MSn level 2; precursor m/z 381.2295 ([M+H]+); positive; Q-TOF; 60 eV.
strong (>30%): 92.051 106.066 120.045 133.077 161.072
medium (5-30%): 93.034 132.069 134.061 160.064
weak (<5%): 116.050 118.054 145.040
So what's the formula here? C22H28N4O2
Deduced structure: COc1ccccc1C(CNC(=O)c1cnc(C)nc1C1CC1)N1CCCC1
